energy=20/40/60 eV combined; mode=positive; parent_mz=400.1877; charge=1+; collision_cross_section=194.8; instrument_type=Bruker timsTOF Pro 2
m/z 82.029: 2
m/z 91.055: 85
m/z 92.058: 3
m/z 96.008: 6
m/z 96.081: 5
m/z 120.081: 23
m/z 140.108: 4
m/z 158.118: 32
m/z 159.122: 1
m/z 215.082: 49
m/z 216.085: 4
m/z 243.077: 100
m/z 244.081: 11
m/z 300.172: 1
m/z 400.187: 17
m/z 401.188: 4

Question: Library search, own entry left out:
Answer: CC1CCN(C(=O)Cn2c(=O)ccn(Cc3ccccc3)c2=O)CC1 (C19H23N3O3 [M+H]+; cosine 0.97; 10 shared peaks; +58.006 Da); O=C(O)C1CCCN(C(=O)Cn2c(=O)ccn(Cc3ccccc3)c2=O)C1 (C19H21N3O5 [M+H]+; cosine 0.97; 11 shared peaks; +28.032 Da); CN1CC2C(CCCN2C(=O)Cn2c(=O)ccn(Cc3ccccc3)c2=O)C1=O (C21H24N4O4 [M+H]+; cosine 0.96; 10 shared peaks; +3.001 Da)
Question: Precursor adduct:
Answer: [M+H]+
Question: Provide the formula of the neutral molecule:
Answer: C21H25N3O5
Question: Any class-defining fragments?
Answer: 91.055 = benzyl/tropylium
Question: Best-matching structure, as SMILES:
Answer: O=C(O)CCC1CCCN(C(=O)Cn2c(=O)ccn(Cc3ccccc3)c2=O)C1
